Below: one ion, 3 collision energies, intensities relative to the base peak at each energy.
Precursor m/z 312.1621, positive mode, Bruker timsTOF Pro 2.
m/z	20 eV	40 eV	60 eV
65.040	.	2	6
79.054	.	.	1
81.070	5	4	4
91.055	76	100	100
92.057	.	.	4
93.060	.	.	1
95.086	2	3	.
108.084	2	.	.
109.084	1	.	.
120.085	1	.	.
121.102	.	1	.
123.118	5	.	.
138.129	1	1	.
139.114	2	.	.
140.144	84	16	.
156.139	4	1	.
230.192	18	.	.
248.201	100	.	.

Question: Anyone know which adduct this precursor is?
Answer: [M+H]+
Question: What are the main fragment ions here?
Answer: 140.144 C9H18N+, 91.055 C7H7+
Question: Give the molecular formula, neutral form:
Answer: C16H25NO3S
Question: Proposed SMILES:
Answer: O=S(=O)(Cc1ccccc1)NCC1(CCO)CCCCC1
